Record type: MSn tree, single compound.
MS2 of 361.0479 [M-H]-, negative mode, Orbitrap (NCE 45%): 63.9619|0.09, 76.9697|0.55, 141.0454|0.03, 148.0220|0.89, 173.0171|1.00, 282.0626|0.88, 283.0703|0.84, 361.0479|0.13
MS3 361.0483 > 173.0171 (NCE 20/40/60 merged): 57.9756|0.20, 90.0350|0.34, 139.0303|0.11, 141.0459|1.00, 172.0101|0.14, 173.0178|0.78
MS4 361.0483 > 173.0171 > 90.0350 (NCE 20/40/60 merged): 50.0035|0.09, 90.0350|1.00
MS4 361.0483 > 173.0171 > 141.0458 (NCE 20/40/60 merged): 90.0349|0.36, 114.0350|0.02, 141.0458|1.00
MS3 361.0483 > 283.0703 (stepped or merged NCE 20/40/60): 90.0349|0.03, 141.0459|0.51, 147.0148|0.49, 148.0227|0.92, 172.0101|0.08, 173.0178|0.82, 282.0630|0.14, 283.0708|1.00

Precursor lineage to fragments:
C17H14FN2O2S2- -(C8H9FO2S)-> C9H5N2S- -(C3HNS)-> C6H4N-
C17H14FN2O2S2- -(C8H9FO2S)-> C9H5N2S- -(S)-> C9H5N2-
C17H14FN2O2S2- -(CH2O2S)-> C16H12FN2S-
{"formula": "C17H15FN2O2S2", "smiles": "CS(=O)(=O)Nc1ccc(-c2csc(Cc3ccc(F)cc3)n2)cc1"}
